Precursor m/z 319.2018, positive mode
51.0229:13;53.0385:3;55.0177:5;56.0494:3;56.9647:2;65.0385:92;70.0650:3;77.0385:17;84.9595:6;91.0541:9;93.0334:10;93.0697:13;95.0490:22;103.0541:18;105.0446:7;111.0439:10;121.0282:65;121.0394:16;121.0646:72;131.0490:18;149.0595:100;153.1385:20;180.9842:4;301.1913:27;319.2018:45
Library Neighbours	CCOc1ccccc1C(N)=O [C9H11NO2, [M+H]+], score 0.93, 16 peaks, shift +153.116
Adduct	[M+H]+
Candidate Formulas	C18H26N2O3 (+0.6 ppm), C15H27FN2O4 (-3.0 ppm), C13H27ClN6O (+3.3 ppm); 9 CHNOPSFCl formulas within 5 ppm
Formula	C18H26N2O3
Fragments	301.1913 C18H25N2O2+; 153.1385 C9H17N2+; 149.0595 C9H9O2+; 121.0646 C8H9O+; 121.0282 C7H5O2+; 103.0541 C8H7+; 95.0490 C6H7O+; 65.0385 C5H5+
Diagnostic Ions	77.0385 = phenyl
Smiles	CCOc1ccccc1C(=O)N1CCN(CC(O)C2CC2)CC1
Instrument	Orbitrap ID-X, MSn scans merged into one pseudo-MS2
Collision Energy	NCE 20/30/40/60 merged
